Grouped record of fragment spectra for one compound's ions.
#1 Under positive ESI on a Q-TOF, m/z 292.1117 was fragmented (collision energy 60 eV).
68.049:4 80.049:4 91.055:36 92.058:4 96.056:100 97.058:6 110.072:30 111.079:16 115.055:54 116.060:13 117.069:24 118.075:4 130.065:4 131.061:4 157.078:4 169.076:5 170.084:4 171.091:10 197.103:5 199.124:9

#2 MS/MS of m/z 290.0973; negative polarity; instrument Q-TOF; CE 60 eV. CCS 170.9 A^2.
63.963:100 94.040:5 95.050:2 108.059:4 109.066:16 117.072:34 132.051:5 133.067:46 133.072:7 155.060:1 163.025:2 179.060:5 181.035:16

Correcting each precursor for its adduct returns 291.1044 from 292.1117 as [M+H]+; 291.1046 from 290.0973 as [M-H]-.
1. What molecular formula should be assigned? C14H17N3O2S
2. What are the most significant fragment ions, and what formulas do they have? from the [M-H]- precursor, 181.035 C9H9O2S-; 117.072 C9H9-; 63.963 O2S-
3. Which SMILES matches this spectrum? CCc1cc(NS(=O)(=O)c2ccc3c(c2)CCC3)[nH]n1
